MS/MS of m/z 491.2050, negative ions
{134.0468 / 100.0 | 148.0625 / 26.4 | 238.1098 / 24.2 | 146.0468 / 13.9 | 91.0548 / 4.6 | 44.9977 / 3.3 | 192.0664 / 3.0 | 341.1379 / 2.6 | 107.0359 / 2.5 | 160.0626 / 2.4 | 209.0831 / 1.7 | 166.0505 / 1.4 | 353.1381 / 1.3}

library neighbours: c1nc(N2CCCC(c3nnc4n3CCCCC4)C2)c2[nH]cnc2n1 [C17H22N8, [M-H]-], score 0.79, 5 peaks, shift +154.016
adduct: [M+HCOO]-
formula: C24H26N6O3
fragments: 238.1098 C13H12N5-; 148.0625 C6H6N5-; 134.0468 C5H4N5-
groups: amide; methoxy; benzene ring; pyrazole; pyrimidine
smiles: COc1cc(OC)cc(C(=O)NCCn2ncc3c(NCCc4ccccc4)ncnc32)c1
instrument: Orbitrap ID-X
collision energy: 60% (normalized)
